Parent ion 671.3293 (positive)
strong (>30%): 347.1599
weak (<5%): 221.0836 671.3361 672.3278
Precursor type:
[2M+Na]+
So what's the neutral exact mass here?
324.1699
What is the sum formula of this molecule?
C17H20N6O
Q: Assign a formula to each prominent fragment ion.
347.1599 C17H20N6NaO+
Compute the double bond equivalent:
11
Q: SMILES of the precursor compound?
Cc1ccn2ncc(C(=O)N3CCCC(c4cc(C)[nH]n4)C3)c2n1
Instrument:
Bruker timsTOF Pro 2
Collision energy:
20/40/60 eV combined
Collision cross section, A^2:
236.2
